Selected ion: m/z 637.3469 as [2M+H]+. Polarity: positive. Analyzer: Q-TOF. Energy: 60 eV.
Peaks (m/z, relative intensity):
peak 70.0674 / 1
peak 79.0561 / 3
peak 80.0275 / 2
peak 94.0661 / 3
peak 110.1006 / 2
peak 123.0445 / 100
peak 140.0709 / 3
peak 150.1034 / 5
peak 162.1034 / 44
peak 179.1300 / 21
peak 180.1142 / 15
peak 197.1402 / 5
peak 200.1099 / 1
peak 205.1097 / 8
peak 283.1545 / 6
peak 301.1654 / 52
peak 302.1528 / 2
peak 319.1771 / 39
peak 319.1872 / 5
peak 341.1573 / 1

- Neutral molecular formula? C16H22N4O3
- Assign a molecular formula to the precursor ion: C32H45N8O6+
- Peak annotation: 319.1771 C16H23N4O3+; 301.1654 C16H21N4O2+; 205.1097 C10H13N4O+; 197.1402 C9H17N4O+; 180.1142 C9H14N3O+; 179.1300 C9H15N4+; 162.1034 C9H12N3+; 123.0445 C7H7O2+
- Translate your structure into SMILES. CCc1occc1C(=O)NCC1CC(c2nncn2C)CC1O
